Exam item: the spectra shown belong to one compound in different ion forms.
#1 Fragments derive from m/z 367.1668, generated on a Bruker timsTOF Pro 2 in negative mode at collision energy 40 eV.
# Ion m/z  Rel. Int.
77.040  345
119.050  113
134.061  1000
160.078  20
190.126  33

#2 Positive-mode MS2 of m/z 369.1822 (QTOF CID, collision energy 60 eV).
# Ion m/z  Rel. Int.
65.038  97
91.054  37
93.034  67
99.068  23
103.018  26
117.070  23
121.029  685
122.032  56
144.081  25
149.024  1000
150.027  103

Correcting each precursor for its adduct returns 368.1741 from 367.1668 as [M-H]-; 368.1749 from 369.1822 as [M+H]+.
Formula: C21H24N2O4
Fragments: from the [M+H]+ precursor, 149.024 C8H5O3+; 121.029 C7H5O2+; 93.034 C6H5O+; 91.054 C7H7+
Smiles: CN(CC1OCCN(C)C1c1ccccc1)C(=O)c1cccc(C(=O)O)c1
